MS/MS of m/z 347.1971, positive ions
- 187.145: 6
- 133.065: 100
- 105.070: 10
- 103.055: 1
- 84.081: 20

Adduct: [M+H]+
Candidate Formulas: C12H26N8O2S (-0.3 ppm), C19H26N2O4 (+1.6 ppm), C12H23F5N6 (-1.8 ppm), C20H27FN2S (+5.6 ppm), C11H27FN4O7 (+10.0 ppm); 39 CHNOPSFCl formulas within 10 ppm
Formula: C19H26N2O4
Fragments: 187.145 C9H19N2O2+, 133.065 C9H9O+, 105.070 C8H9+, 84.081 C5H10N+
Groups: amide; phenol; carbamate; benzene ring; piperidine
Smiles: CCOC(=O)N(C)C1CCN(C(=O)C2CCc3cccc(O)c32)CC1
Instrument: Bruker timsTOF Pro 2
Collision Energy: 40 eV
Ccs: 183.6
